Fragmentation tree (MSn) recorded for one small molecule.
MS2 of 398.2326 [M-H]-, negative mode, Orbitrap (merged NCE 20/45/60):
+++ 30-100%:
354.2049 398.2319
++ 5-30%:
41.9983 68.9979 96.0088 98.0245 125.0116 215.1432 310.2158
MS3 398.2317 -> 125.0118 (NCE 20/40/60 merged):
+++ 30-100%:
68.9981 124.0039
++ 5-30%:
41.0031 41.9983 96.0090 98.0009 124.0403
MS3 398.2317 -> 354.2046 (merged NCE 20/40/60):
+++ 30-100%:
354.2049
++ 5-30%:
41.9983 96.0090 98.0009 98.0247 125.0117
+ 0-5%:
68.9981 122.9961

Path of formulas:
C24H32NO4- -(C19H29O)-> C5H3NO3-
Molecular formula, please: C24H33NO4
SMILES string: CC=CC=CC1C=CC2CC(C)CCC2C1(C)C(O)=C1C(=O)NC(C(C)O)C1=O
Best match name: Altersetin
